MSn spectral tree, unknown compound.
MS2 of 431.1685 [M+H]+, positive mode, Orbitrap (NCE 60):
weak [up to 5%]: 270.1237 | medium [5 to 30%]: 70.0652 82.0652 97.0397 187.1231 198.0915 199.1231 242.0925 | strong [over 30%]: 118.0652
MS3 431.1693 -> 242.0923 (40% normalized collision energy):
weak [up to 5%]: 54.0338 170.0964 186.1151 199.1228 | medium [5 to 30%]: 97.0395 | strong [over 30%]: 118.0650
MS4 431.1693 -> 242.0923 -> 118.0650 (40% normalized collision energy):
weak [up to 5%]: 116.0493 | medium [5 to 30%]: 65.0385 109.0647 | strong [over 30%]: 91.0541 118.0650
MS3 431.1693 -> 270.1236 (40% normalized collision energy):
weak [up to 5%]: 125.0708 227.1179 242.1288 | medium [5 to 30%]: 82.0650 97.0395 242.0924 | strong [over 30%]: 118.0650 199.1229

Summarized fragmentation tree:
C22H22F3N4O2+ -(C9H10F3N)-> C13H12N3O2+ -(C5H4N2O2)-> C8H8N+
C22H22F3N4O2+ -(C7H6F3N)-> C15H16N3O2+
Q: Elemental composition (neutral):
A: C22H21F3N4O2
Q: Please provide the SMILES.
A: Cc1cccc(C2=NC3(CCN(C(=O)Nc4ccccc4C(F)(F)F)CC3)NC2=O)c1
